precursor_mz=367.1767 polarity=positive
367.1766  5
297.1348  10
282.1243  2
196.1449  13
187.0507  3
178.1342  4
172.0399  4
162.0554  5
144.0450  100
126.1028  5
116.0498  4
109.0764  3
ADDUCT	[M+H]+
CANDIDATE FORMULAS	C20H22N4O3 (+0.6 ppm), C18H21F3N4O (+7.3 ppm), C17H32Cl2N2S (+8.5 ppm), C18H29F3S2 (+8.6 ppm); 65 CHNOPSFCl formulas within 10 ppm
FORMULA	C20H22N4O3
PRECURSOR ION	C20H23N4O3+
FRAGMENTS	297.1348 C16H17N4O2+, 196.1449 C10H18N3O+, 178.1342 C10H16N3+, 144.0450 C9H6NO+, 126.1028 C6H12N3+
SMILES	CC(C)c1nc(C2CCCN(C(=O)c3cc(=O)c4ccccc4[nH]3)C2)no1
INSTRUMENT	Bruker timsTOF Pro 2
COLLISION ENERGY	40 eV
CCS	188.5
